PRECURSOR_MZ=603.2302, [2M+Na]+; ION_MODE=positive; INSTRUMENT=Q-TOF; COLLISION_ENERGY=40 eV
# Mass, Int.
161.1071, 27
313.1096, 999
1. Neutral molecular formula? C14H18N4OS
2. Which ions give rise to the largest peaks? 313.1096 C14H18N4NaOS+
3. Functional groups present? amide; piperidine; thiophene
4. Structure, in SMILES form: C1CN(C(=O)CCc2cccs2)CCC1c1nnc[nH]1
